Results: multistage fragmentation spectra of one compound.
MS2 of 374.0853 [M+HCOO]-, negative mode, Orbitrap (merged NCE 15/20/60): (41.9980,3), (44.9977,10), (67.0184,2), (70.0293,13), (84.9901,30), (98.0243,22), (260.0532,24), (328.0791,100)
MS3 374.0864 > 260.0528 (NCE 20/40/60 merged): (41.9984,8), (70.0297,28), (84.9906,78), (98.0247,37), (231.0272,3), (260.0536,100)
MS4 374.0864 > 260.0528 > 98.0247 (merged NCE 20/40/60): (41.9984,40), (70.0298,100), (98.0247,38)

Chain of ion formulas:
C16H15F3NO6- -(C2H7FO4)-> C14H8F2NO2- -(C10H4F2)-> C4H4NO2-
- What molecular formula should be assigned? C15H14F3NO4
- Proposed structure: CC(O)(CNC(=O)c1ccc(OC(F)(F)F)cc1)c1ccco1
